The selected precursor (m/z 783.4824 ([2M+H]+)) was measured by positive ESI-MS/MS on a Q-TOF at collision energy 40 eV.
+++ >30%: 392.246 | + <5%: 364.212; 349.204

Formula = C23H29N5O
Groups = amide; tertiary amine; benzene ring; pyrrolidine; pyrimidine
Smiles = Cc1ccccc1C1(C(=O)N2CC3(CN(C)CC3c3ccnc(N)n3)C2)CCC1
